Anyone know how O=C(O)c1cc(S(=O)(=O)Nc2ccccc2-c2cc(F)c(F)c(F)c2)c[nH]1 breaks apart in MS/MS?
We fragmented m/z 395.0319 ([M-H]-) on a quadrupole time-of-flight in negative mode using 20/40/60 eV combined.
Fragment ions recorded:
m/z = 220.038,227.043,266.067,267.074,283.068,331.035,351.042,395.032
height = 100,24,13,45,13,14,45,73
CCS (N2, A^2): 176.6
